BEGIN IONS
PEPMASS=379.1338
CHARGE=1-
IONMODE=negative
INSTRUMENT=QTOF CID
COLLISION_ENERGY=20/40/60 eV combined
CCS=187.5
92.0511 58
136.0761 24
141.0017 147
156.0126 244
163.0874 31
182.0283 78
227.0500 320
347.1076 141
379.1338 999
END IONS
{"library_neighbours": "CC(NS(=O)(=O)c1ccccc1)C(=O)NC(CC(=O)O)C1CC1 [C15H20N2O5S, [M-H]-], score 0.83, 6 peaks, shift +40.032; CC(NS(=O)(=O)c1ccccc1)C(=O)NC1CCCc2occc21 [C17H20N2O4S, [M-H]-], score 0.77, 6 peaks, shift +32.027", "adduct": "[M-H]-", "formula": "C18H24N2O5S", "fragments": "347.1076 C17H19N2O4S-; 182.0283 C8H8NO2S-; 163.0874 C9H11N2O-; 156.0126 C6H6NO2S-; 141.0017 C6H5O2S-; 92.0511 C6H6N-", "groups": "ester, amide, methoxy, sulfonamide, benzene ring", "name": "methyl (1RS,2SR,3RS,4SR)-3-[(2S)-2-benzenesulfonamidopropanamido]bicyclo[2.2.1]heptane-2-carboxylate", "smiles": "COC(=O)C1C2CCC(C2)C1NC(=O)C(C)NS(=O)(=O)c1ccccc1"}
